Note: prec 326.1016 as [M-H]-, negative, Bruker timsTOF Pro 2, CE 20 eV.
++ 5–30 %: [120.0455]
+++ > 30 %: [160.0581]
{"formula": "C16H16F3NO3", "smiles": "O=C(NCC(C(=O)O)c1ccc(F)cc1)C1CC2(C1)CC2(F)F"}
